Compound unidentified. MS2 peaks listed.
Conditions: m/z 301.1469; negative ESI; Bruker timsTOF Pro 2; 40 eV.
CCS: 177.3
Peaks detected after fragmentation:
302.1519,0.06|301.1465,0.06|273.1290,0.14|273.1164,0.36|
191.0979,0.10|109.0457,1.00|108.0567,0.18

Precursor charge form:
[M-H]-
From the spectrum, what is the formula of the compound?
C16H19FN4O
Candidate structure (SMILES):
Cc1cc(F)ccc1C(=O)NCc1nnc(C2CCC2)n1C
What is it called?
N-[(5-cyclobutyl-4-methyl-4H-1,2,4-triazol-3-yl)methyl]-4-fluoro-2-methylbenzamide
